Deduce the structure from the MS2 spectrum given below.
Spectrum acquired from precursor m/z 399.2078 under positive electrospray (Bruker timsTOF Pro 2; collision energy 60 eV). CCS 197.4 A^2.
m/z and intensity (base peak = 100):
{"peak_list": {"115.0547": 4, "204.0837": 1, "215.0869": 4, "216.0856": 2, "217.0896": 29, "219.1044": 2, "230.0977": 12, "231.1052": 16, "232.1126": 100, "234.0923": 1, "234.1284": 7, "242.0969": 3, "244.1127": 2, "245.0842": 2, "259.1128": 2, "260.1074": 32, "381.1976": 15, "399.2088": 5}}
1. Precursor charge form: [M+H]+
2. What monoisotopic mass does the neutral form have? 398.1994
3. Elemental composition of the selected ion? C26H27N2O2+
4. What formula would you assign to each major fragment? 381.1976 C26H25N2O+, 260.1074 C18H14NO+, 234.1284 C17H16N+, 232.1126 C17H14N+, 231.1052 C17H13N+, 230.0977 C17H12N+, 217.0896 C16H11N+, 215.0869 C17H11+
5. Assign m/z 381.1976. C26H25N2O+
6. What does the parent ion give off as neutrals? H2O (water) to 381.1976
7. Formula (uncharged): C26H26N2O2
8. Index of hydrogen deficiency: 15
9. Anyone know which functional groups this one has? amide, alcohol, benzene ring, pyridine, pyrrolidine
10. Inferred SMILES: c1cccc2c(-c3ccccc3)c(CC(=O)N3CC4CC5CC4C3C5O)c(C)nc12
